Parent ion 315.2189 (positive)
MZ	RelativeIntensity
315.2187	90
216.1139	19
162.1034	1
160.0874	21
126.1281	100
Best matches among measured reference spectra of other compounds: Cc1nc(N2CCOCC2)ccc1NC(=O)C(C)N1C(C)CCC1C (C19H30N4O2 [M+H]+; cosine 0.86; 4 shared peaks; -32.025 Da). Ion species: [M+H]+. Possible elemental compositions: C16H31N2O2P (-2.2 ppm), C18H26N4O (+3.1 ppm), C18H34S2 (+4.6 ppm); 13 CHNOPSFCl formulas within 10 ppm. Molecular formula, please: C18H26N4O. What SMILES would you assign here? CC(C(=O)NCc1nc2ccccc2n1C)N1CCCCCC1. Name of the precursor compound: 2-(azepan-1-yl)-N-[(1-methyl-1H-1,3-benzodiazol-2-yl)methyl]propanamide. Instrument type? Bruker timsTOF Pro 2. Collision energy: 20 eV. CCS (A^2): 179.4.
